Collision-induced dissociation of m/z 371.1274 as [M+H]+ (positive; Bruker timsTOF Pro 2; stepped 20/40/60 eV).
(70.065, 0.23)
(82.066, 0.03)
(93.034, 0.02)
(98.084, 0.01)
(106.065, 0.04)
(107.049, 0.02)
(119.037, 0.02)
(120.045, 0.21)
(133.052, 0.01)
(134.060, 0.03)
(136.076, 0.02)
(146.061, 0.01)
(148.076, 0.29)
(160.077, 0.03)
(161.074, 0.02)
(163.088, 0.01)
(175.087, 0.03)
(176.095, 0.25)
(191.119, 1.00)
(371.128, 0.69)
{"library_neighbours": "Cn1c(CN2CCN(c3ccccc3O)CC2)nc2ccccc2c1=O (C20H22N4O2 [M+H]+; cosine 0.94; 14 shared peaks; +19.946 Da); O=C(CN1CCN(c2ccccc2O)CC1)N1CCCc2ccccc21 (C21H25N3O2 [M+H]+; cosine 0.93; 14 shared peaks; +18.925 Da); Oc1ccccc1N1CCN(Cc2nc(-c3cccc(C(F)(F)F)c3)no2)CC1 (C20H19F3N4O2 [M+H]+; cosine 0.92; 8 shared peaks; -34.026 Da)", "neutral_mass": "370.1197", "formula": "C19H19ClN4O2", "smiles": "O=c1[nH]c(CN2CCN(c3ccccc3O)CC2)nc2cc(Cl)ccc12"}
